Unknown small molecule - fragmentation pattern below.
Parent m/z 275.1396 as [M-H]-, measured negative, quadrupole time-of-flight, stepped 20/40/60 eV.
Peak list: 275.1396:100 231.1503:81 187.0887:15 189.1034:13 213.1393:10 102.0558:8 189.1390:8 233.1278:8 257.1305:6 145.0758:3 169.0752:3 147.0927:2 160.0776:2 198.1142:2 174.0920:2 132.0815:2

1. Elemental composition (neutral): C15H20N2O3
2. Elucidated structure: CCC(C(=O)O)N1CCc2c(cccc2NC(C)=O)C1
